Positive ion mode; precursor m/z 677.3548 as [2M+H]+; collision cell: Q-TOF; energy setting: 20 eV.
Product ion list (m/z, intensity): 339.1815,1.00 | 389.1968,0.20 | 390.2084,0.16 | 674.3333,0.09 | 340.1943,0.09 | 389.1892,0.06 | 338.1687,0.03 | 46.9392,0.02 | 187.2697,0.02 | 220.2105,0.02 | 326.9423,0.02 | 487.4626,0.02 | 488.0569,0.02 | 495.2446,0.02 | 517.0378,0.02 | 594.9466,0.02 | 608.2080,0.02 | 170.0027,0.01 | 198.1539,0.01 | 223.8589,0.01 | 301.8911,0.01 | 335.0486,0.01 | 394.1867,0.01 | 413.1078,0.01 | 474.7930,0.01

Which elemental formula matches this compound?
C19H22N4O2
Assigned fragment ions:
339.1815 C19H23N4O2+
